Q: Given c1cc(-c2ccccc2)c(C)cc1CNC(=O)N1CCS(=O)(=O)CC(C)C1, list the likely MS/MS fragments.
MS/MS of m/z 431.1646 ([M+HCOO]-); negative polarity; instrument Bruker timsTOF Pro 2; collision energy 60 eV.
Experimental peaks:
m/z 63.963 (I=100.0)
m/z 64.971 (I=12.0)
m/z 90.986 (I=24.3)
m/z 98.098 (I=20.8)
m/z 136.043 (I=3.9)
m/z 162.059 (I=64.1)
